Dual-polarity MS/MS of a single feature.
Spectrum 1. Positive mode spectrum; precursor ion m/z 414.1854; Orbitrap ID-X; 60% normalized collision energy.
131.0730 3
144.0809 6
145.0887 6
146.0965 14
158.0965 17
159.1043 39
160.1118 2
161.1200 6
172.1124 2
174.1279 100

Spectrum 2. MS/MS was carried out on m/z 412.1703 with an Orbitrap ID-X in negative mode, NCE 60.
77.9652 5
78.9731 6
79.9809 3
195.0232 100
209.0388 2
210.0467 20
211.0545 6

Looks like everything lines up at 413.1781 from 414.1854 as [M+H]+; 413.1776 from 412.1703 as [M-H]- neutral.
{"formula": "C22H27N3O3S", "fragments": "from the [M-H]- precursor, 211.0545 C9H11N2O2S-, 210.0467 C9H10N2O2S-, 195.0232 C8H7N2O2S-, 78.9731 HNO2S-, 77.9652 NO2S-", "smiles": "Cc1cc(C)c2c(c1)N(CC(=O)N1c3ccc(S(N)(=O)=O)cc3CC1C)CCC2"}
